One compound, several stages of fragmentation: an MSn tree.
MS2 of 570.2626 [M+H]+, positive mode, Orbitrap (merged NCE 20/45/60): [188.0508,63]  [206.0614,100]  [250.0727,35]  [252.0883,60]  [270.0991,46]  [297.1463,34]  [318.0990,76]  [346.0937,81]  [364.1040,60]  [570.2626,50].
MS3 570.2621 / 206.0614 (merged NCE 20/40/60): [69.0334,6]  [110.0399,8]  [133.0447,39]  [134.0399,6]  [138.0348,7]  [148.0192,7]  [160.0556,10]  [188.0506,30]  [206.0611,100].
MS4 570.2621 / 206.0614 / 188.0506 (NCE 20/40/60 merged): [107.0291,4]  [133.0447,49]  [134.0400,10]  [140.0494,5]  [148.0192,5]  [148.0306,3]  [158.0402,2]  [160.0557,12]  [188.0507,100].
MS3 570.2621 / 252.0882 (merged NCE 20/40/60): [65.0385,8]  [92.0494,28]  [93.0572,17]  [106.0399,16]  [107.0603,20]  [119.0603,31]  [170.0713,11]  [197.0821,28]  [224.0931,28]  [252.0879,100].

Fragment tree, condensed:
C31H33FN7O3+, minus C20H24N6O gives C11H9FNO2+, minus H2O gives C11H7FNO+
So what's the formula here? C31H32FN7O3
Please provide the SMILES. CN(C)C(=O)c1cc2cnc(Nc3ccc(NC(=O)C4(C(=O)Nc5ccc(F)cc5)CC4)cc3)nc2n1C1CCCC1
Q: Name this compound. CDK9-IN-8
